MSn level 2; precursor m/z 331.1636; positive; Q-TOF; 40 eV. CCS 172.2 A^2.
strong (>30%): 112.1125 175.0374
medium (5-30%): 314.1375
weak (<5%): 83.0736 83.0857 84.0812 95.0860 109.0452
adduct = [M+H]+
precursor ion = C16H22F3N2O2+
neutral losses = H3N (ammonia) to 314.1375
formula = C16H21F3N2O2
smiles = CC(N)C1CCCN(C(=O)Cc2ccc(OC(F)(F)F)cc2)C1
